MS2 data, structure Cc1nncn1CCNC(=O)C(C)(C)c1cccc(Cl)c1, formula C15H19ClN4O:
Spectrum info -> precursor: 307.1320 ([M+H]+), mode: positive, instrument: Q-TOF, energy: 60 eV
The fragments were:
208.0528 -> 7 / 153.0471 -> 15 / 138.0232 -> 4 / 137.0161 -> 3 / 125.0158 -> 100 / 99.0007 -> 2 / 98.0613 -> 2 / 89.0399 -> 4
Ion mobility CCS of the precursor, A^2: 166.6
